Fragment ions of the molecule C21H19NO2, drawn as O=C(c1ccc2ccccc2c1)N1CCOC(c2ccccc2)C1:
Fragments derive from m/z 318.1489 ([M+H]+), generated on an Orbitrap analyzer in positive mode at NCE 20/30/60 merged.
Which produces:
127.0543 3 C10H7+
145.0646 28 C10H9O+
153.0697 8
155.0488 100 C11H7O+
199.0752 7 C13H11O2+
231.1169 4
300.1384 6 C21H18NO+
318.1485 29 C21H20NO2+
